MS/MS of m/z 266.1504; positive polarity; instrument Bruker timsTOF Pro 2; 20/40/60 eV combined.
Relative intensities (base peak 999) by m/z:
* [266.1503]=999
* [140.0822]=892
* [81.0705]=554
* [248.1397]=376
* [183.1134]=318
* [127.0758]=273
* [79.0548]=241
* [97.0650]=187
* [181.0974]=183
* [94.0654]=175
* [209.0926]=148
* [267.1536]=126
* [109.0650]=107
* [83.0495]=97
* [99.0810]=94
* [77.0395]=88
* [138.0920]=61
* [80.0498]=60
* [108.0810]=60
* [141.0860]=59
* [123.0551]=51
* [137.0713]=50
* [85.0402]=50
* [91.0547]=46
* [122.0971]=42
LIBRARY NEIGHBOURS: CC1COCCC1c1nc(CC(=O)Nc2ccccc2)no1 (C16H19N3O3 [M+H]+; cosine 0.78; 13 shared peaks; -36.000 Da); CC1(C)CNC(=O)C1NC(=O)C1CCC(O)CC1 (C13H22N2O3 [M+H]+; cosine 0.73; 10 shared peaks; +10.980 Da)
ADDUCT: [M+H]+
NEUTRAL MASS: 265.1426
FORMULA: C13H19N3O3
NEUTRAL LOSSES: H2O (water) to 248.1397
NAME: N-cyclopropyl-2-[5-(oxepan-4-yl)-1,2,4-oxadiazol-3-yl]acetamide
SMILES: O=C(Cc1noc(C2CCCOCC2)n1)NC1CC1
